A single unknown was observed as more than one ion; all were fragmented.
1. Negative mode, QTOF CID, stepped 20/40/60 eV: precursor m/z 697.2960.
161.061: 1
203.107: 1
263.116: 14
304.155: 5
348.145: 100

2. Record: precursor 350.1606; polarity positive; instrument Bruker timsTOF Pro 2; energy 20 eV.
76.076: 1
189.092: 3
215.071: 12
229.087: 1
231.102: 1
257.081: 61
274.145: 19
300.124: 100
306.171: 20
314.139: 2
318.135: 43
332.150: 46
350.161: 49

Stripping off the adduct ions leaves 349.1516 from 697.2960 as [2M-H]-; 349.1533 from 350.1606 as [M+H]+.
1. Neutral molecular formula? C18H23NO6
2. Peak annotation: from the [M+H]+ precursor, 332.150 C18H22NO5+, 318.135 C17H20NO5+, 306.171 C17H24NO4+, 300.124 C17H18NO4+, 257.081 C15H13O4+
3. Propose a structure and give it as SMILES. C1CCOc2cccc(C3C(C(=O)O)CCC(=O)N3CCOC)c2O1
